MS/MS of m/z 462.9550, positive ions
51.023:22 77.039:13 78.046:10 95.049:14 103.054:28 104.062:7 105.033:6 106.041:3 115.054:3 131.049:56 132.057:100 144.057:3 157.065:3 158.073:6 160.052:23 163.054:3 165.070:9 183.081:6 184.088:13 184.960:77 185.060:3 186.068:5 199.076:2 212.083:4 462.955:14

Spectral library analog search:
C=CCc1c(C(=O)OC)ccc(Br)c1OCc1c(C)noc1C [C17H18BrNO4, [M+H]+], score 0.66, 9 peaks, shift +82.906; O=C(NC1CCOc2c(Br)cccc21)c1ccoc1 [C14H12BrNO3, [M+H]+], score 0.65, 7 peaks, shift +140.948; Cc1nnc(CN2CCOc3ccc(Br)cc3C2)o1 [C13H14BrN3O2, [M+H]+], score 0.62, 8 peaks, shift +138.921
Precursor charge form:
[M+H]+
Which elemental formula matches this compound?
C20H16Br2O3
Formula, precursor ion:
C20H17Br2O3+
List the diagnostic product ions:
77.039 = phenyl
What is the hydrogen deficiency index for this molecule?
12
Which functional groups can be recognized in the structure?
ketone; phenol; benzene ring; aryl bromide
Structural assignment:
c1c(C=C2CCCC(=Cc3ccc(O)c(Br)c3)C2=O)ccc(O)c1Br
Substance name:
Histone Acetyltransferase Inhibitor II
Instrument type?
Orbitrap ID-X, MSn scans merged into one pseudo-MS2
CE:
NCE 20/40/45/60 merged
